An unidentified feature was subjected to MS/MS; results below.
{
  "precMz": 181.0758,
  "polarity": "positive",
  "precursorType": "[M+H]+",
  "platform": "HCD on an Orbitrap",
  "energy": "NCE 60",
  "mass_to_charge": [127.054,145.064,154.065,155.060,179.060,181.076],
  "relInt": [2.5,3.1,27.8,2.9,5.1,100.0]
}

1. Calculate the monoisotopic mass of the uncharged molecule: 180.0687
2. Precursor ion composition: C12H9N2+
3. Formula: C12H8N2
4. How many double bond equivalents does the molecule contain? 10
5. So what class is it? Organoheterocyclic compounds > Phenanthrolines
6. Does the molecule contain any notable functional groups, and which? benzene ring, pyridine
7. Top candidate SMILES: c1cnc2c(c1)ccc1cccnc12
8. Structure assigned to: 1,10-phenanthroline
